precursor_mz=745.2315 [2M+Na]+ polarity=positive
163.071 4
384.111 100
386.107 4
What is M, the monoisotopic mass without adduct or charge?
361.1209
Elemental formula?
C16H19N5O3S
MS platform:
Bruker timsTOF Pro 2
Which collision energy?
60 eV
Collision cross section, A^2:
242.7
